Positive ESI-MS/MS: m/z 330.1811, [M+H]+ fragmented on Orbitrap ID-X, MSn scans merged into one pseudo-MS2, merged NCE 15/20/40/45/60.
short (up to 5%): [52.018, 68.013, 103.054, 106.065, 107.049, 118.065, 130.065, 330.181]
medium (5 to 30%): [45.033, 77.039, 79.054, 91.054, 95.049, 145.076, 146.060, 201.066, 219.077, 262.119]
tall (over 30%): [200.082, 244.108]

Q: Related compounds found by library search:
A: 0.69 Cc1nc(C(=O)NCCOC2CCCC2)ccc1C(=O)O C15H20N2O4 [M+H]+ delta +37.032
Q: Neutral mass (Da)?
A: 329.1739
Q: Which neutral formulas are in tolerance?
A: C18H23N3O3 (-0.4 ppm), C15H27ClF3NO (+1.5 ppm), C11H23N9OS (-2.4 ppm), C13H26F3N3OS (-3.2 ppm), C13H23F4N3O2 (+3.6 ppm); 17 CHNOPSFCl formulas within 5 ppm
Q: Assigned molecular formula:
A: C18H23N3O3
Q: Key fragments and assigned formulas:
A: 262.119 C13H16N3O3+; 244.108 C13H14N3O2+; 219.077 C11H11N2O3+; 200.082 C11H10N3O+; 79.054 C6H7+
Q: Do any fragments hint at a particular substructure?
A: 77.039 = phenyl
Q: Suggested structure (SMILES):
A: C1CN(C(=O)c2cc(=O)n(-c3ccc(C)cc3)[nH]2)C(C)(CC)CO1
